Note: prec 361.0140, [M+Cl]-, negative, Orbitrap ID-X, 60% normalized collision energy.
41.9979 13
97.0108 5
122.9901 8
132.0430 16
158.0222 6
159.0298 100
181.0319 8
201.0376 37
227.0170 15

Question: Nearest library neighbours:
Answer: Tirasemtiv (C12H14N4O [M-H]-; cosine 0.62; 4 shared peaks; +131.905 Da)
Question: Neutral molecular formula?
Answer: C13H9F3N4OS
Question: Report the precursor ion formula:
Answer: C13H9ClF3N4OS-
Question: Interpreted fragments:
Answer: 41.9979 CNO-
Question: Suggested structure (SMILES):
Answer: O=C(Cc1cccs1)Nc1cnc2cc(C(F)(F)F)nn2c1
